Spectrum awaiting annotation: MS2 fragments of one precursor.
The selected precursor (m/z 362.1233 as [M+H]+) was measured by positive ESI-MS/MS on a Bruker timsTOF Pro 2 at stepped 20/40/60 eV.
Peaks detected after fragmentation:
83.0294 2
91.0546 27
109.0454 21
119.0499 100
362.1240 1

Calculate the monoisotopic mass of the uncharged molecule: 361.1148
Q: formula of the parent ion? C19H21FNO3S+
Anything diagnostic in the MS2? 109.0454 = fluorobenzyl, 91.0546 = benzyl/tropylium
Which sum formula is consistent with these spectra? C19H20FNO3S
Please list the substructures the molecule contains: amide; sulfone; benzene ring; aryl fluoride
Structure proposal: Cc1ccc(C(=O)N(Cc2ccccc2F)C2CCS(=O)(=O)C2)cc1
